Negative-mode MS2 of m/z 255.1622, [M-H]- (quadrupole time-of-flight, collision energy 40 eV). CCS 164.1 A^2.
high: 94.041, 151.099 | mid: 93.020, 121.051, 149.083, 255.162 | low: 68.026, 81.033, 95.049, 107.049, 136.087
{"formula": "C15H20N4", "smiles": "Cc1ccccc1CN1CCCCC1c1nc[nH]n1"}
